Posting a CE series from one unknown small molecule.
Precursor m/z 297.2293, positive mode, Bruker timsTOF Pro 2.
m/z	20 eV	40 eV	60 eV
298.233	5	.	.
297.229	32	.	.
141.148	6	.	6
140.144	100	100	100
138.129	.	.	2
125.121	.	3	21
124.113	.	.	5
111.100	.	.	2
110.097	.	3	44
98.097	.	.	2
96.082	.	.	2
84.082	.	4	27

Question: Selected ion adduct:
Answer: [M+H]+
Question: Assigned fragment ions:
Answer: 140.144 C9H18N+, 125.121 C8H15N+, 110.097 C7H12N+, 84.082 C5H10N+
Question: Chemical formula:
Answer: C15H28N4O2
Question: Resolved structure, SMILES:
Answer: CNC(=O)NC1CN(C(=O)C(C(C)C)N2CCCCC2)C1
